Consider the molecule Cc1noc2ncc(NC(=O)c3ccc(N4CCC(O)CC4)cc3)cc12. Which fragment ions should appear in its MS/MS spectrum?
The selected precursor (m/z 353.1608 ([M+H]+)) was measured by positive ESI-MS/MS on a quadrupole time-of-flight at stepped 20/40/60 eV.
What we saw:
# Product m/z,rel_int,annotation
353.1616,78,C19H21N4O3+
335.1509,100,C19H19N4O2+
281.1041,34,C15H13N4O2+
204.1024,60,C12H14NO2+
186.0917,14,C12H12NO+
160.1125,18,C11H14N+
132.0813,15,C9H10N+
132.0450,38,C8H6NO+
